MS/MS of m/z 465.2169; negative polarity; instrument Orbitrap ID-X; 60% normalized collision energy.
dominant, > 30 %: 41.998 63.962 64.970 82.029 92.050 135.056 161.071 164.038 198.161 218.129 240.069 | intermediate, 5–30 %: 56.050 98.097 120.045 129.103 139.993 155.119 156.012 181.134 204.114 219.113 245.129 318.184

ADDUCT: [M-H]-
FORMULA: C22H34N4O5S
SMILES: CCC(C)NC(=O)CN1CCN(C(=O)c2ccc(S(=O)(=O)NCC3CCCO3)cc2)CC1
